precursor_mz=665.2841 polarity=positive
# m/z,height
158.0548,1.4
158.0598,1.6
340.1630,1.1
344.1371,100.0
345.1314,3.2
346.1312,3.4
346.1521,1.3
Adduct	[2M+Na]+
Formula	C19H19N3O2
Rdbe	12
Smiles	c1ccc2c(C(=O)NCc3c(C)cc(C)[nH]c3=O)cc(C)nc2c1
Name	N-[(4,6-dimethyl-2-oxo-1,2-dihydropyridin-3-yl)methyl]-2-methylquinoline-4-carboxamide
Instrument	Bruker timsTOF Pro 2
Collision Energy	40 eV
Ccs	254.2
